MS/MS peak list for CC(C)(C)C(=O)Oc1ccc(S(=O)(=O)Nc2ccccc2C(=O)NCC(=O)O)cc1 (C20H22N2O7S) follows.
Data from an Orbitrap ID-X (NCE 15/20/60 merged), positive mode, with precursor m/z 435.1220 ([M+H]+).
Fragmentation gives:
mz,intensity,formula
435.1215,4,C20H23N2O7S+
360.0900,38,C18H18NO5S+
276.0327,10,C13H10NO4S+
212.0710,6,
211.0631,11,
206.1176,2,
194.0686,3,C9H10N2O3+
184.0758,4,
177.0660,20,C9H9N2O2+
165.9959,4,C7H4NO2S+
156.9953,3,C6H5O3S+
154.9850,2,
149.0710,3,C8H9N2O+
137.0471,6,
133.0647,2,C9H9O+
120.0443,21,C7H6NO+
57.0698,100,C4H9+
